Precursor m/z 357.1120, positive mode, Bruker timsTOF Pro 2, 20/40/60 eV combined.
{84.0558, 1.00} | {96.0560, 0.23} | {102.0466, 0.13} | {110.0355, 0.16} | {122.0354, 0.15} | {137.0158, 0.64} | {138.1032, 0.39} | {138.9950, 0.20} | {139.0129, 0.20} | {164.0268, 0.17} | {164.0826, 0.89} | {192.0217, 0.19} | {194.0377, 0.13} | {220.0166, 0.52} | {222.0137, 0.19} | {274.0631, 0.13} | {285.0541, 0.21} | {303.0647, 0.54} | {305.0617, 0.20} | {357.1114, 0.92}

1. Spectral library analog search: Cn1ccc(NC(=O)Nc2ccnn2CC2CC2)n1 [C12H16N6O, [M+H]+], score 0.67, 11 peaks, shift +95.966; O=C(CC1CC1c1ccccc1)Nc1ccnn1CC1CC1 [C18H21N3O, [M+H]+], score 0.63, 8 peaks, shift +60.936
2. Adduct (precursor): [M+H]+
3. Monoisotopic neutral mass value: 356.1040
4. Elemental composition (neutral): C18H17ClN4O2
5. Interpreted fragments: 303.0647 C14H12ClN4O2+; 285.0541 C14H10ClN4O+; 220.0166 C11H7ClNO2+; 192.0217 C10H7ClNO+; 164.0826 C8H10N3O+; 138.1032 C7H12N3+; 96.0560 C4H6N3+; 84.0558 C3H6N3+
6. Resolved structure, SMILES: O=C(Cc1coc(-c2ccc(Cl)cc2)n1)Nc1ccnn1CC1CC1
